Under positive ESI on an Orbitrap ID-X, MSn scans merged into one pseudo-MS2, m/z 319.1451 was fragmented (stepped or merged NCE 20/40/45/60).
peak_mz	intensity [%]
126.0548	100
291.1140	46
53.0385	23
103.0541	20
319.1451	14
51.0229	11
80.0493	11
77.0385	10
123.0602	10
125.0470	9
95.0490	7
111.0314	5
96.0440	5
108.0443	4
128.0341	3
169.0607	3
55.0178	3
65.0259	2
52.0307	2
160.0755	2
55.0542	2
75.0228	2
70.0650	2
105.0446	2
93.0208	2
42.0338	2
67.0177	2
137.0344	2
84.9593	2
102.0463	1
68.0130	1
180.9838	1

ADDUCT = [M+H]+
CANDIDATE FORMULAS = C17H19FN2O3 (-0.5 ppm), C8H21F2N6O3P (-0.8 ppm), C13H18N8S (+1.0 ppm), C12H23ClN6S (-4.8 ppm); 22 CHNOPSFCl formulas within 5 ppm
FORMULA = C17H19FN2O3
PRECURSOR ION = C17H20FN2O3+
NEUTRAL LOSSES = C2H4 (ethylene) to 291.1140
SMILES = c1cc(CCNC(=O)c2cc(=O)c(OCC)cn2C)ccc1F
